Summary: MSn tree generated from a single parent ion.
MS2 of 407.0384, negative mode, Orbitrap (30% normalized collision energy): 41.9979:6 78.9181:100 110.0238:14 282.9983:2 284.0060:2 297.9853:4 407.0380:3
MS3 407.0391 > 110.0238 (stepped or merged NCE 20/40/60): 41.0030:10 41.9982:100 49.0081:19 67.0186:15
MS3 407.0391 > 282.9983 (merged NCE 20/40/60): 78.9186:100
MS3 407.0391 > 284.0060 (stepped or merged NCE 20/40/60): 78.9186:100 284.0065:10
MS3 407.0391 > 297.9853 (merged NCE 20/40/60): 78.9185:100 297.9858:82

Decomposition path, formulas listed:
C21H16BrN2O2- -(C16H12BrN)-> C5H4NO2-
C21H16BrN2O2- -(C6H6NO2)-> C15H10BrN-
C21H16BrN2O2- -(C6H5NO2)-> C15H11BrN-
- Adduct: [M-H]-
- Neutral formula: C21H17BrN2O2
- Translate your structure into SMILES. O=C(NCC(c1ccc(Br)cc1)c1c[nH]c2ccccc12)c1ccco1
- Compound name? N-[2-(4-bromophenyl)-2-(1H-indol-3-yl)ethyl]furan-2-carboxamide
